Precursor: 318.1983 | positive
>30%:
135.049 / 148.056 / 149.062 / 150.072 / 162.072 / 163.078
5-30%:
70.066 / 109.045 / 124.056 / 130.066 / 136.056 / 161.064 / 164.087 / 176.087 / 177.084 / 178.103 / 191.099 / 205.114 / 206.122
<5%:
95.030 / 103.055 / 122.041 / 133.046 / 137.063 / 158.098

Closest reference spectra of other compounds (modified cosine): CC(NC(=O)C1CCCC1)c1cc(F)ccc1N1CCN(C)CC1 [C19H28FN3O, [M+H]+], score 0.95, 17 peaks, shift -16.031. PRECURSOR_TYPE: [M+H]+. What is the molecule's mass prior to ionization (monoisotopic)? 317.1903. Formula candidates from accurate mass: C18H24FN3O (+2.2 ppm), C13H24F5N3 (+6.3 ppm), C11H21F2N9 (+7.0 ppm); 16 CHNOPSFCl formulas within 10 ppm. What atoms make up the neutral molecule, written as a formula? C18H24FN3O. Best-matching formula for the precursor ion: C18H25FN3O+. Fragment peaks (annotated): 162.072 C10H9FN+, 149.062 C9H8FN+, 148.056 C9H7FN+. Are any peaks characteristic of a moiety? 109.045 = fluorobenzyl. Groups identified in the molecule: secondary amine; tertiary amine; aniline nitrogen; benzene ring; piperazine; furan; aryl fluoride. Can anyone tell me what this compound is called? {1-[5-fluoro-2-(4-methylpiperazin-1-yl)phenyl]ethyl}[(furan-2-yl)methyl]amine. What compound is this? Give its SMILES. CC(NCc1ccco1)c1cc(F)ccc1N1CCN(C)CC1. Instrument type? Bruker timsTOF Pro 2. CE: 60 eV. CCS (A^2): 169.8.
